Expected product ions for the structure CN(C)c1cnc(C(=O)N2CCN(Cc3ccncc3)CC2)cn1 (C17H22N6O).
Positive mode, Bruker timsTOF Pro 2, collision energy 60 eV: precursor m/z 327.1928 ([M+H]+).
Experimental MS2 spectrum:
[[80.0380, 54] [C4H4N2+], [95.0609, 100] [C5H7N2+], [122.0718, 6] [C6H8N3+], [150.0668, 4] [C7H8N3O+]]
